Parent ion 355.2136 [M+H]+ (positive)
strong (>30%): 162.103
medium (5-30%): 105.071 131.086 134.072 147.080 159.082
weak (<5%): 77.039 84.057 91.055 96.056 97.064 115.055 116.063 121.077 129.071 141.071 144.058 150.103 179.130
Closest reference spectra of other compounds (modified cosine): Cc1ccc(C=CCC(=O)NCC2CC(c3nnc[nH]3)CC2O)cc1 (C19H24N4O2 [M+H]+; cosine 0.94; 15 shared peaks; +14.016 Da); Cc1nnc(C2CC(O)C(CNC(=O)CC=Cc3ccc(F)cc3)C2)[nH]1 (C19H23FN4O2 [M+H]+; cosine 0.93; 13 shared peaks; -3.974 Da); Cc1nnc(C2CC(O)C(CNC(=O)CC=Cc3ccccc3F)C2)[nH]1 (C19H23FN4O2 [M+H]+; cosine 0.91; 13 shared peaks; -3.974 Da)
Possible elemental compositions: C20H26N4O2 (+2.1 ppm), C16H31FO7 (+2.7 ppm), C20H34OS2 (+3.4 ppm), C15H24F2N8 (-8.1 ppm); 39 CHNOPSFCl formulas within 10 ppm
What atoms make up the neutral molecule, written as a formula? C20H26N4O2
Main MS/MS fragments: 179.130 C9H15N4+; 162.103 C9H12N3+; 159.082 C11H11O+; 150.103 C8H12N3+; 147.080 C10H11O+; 134.072 C7H8N3+; 131.086 C10H11+; 105.071 C8H9+
Class-specific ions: 91.055 = benzyl/tropylium
How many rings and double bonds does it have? 10
Any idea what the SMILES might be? Cc1ccc(C=CCC(=O)NCC2CC(c3nnc(C)[nH]3)CC2O)cc1
Instrument: Bruker timsTOF Pro 2
Collision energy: 40 eV
CCS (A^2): 194.4
